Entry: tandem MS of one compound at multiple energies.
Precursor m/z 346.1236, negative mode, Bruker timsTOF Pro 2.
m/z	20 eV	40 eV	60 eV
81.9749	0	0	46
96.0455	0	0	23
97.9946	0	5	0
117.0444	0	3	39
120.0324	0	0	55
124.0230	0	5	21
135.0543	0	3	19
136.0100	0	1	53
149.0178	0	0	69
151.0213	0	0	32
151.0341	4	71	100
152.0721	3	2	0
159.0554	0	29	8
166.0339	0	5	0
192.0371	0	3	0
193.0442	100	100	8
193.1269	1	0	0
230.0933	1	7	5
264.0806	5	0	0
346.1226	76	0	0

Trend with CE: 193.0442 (C9H9N2OS-) dominant early, 151.0341 (C7H7N2S-) dominant late.
{"adduct": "[M-H]-", "fragments": "193.0442 C9H9N2OS-; 151.0341 C7H7N2S-; 149.0178 C7H5N2S-; 136.0100 C6H4N2S-; 135.0543 C7H7N2O-; 120.0324 C6H4N2O-; 117.0444 C7H5N2-; 96.0455 C5H6NO-", "formula": "C17H21N3O3S", "smiles": "Cc1cc(-c2csc(NC(=O)C(C)NC(=O)C3CCC3)n2)c(C)o1"}
